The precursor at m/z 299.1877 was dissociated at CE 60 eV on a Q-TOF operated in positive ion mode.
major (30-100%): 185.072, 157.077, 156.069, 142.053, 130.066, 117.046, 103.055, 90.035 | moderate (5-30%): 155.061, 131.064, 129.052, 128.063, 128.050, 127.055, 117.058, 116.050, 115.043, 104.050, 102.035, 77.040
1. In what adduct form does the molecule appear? [M+H]+
2. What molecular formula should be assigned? C17H22N4O
3. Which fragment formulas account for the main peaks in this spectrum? 185.072 C11H9N2O+, 157.077 C10H9N2+, 156.069 C10H8N2+, 155.061 C10H7N2+, 142.053 C9H6N2+, 130.066 C9H8N+, 116.050 C8H6N+, 90.035 C6H4N+
4. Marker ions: 77.040 = phenyl
5. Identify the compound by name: N-methyl-1-[4-(4-methyl-1H-pyrazol-1-yl)benzoyl]piperidin-3-amine
6. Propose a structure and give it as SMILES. CNC1CCCN(C(=O)c2ccc(-n3cc(C)cn3)cc2)C1
